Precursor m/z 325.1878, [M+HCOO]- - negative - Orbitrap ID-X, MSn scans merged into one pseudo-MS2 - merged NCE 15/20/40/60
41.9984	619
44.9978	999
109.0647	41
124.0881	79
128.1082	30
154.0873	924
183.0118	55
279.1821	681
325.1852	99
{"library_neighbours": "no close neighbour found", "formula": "C14H24N4O2", "groups": "alcohol; urea; pyrazole", "smiles": "CCc1nn(C)cc1NC(=O)NCC1(O)CCCCC1", "name": "3-(3-ethyl-1-methyl-1H-pyrazol-4-yl)-1-[(1-hydroxycyclohexyl)methyl]urea"}
